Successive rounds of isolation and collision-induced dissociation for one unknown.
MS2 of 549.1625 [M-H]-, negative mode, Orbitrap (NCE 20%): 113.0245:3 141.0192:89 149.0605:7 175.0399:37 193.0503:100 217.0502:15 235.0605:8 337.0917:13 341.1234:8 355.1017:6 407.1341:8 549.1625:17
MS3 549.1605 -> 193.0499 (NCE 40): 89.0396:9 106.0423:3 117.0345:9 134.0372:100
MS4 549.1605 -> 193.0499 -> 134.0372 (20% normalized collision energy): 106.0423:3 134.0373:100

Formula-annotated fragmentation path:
C26H29O13- -(C16H20O9)-> C10H9O4- -(C2H3O2)-> C8H6O2-
FORMULA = C26H30O13
CLASS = Phenylpropanoids and polyketides > Cinnamic acids and derivatives > Hydroxycinnamic acids and derivatives
SMILES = C=CC1C(OC2OC(CO)C(O)C(OC(=O)C=Cc3ccc(O)c(OC)c3)C2O)OC=C2C(=O)OCCC21O
